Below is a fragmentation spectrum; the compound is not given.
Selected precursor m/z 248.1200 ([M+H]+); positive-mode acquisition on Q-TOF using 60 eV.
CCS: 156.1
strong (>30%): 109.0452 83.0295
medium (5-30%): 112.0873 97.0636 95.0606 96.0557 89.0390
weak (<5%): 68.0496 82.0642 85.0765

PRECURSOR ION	C13H15FN3O+
FORMULA	C13H14FN3O
GROUPS	amide, benzene ring, pyrazole, aryl fluoride
SMILES	Cc1n[nH]c(NC(=O)Cc2cccc(F)c2)c1C
